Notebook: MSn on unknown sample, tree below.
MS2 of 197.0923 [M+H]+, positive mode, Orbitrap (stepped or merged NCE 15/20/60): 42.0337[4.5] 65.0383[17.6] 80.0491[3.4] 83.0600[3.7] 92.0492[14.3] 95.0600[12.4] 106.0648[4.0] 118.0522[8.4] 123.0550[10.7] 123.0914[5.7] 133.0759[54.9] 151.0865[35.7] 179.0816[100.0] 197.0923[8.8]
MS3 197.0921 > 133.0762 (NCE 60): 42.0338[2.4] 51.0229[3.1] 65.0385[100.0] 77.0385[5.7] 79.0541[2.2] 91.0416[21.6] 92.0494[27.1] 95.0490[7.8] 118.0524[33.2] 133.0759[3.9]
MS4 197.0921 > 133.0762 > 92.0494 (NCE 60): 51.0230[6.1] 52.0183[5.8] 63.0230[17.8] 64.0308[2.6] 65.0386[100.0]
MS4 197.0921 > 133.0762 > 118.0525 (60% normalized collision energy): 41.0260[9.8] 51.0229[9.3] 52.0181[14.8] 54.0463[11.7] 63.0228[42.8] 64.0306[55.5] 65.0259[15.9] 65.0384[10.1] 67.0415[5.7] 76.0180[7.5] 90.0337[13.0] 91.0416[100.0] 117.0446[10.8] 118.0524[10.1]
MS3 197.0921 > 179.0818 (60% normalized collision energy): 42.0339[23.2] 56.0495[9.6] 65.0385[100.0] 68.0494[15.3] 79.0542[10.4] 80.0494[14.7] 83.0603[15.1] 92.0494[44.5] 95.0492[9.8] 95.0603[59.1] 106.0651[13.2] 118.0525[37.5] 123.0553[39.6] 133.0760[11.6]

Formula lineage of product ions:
C9H13N2O3+ -(CH4O3)-> C8H9N2+ -(C2H3N)-> C6H6N+
C9H13N2O3+ -(CH4O3)-> C8H9N2+ -(CH3)-> C7H6N2+
C9H13N2O3+ -(H2O)-> C9H11N2O2+
1. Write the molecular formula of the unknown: C9H12N2O3
2. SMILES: Cn1cc(C(=O)O)c(C2CCOC2)n1
